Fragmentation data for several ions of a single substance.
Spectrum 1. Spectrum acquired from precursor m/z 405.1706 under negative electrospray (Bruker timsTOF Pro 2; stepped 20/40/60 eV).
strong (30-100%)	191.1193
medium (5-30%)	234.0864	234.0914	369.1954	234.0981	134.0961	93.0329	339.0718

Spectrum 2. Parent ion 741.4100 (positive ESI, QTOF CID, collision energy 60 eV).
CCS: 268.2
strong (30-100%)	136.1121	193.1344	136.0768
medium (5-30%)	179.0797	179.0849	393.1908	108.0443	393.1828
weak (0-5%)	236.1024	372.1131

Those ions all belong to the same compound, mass 370.2012 from 405.1706 as [M+Cl]-; 370.2014 from 741.4100 as [2M+H]+.
Proposed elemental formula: C20H26N4O3. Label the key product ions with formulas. from the [2M+H]+ precursor, 236.1024 C11H14N3O3+, 193.1344 C11H17N2O+, 136.1121 C9H14N+, 136.0768 C8H10NO+, 108.0443 C6H6NO+. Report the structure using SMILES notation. CCOc1ncccc1CNC(=O)NCC(=O)Nc1c(C)cc(C)cc1C.
